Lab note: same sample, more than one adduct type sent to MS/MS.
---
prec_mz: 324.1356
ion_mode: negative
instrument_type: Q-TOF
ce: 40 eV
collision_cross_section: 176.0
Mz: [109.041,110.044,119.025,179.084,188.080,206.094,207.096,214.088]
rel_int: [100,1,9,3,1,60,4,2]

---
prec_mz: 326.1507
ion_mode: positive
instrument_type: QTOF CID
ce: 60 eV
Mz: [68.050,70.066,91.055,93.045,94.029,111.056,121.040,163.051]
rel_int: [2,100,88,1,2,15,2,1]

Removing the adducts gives 325.1429 from 324.1356 as [M-H]-, 325.1434 from 326.1507 as [M+H]+.
{"formula": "C18H19N3O3", "fragments": "from the [M+H]+ precursor, 111.056 C5H7N2O+, 91.055 C7H7+, 70.066 C4H8N+", "smiles": "O=C(Nc1ncccc1O)C1CCCN1C(=O)Cc1ccccc1"}
